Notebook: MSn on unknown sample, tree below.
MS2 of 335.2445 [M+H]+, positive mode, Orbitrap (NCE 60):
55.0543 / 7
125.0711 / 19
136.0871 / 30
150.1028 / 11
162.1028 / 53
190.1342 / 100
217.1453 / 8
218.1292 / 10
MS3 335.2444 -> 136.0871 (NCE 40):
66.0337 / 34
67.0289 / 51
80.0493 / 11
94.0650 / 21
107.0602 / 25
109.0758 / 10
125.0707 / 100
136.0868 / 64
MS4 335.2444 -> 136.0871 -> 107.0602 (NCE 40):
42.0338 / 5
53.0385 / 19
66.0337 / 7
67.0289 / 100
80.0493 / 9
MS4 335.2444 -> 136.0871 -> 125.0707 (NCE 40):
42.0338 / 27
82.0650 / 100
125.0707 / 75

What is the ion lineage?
C18H31N4O2+ -(C11H21NO2)-> C7H10N3+ -(CH3N)-> C6H7N2+
formula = C18H30N4O2
smiles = CCC(C)C(CO)NC(=O)C1CCCN(c2nc(C)cc(C)n2)C1
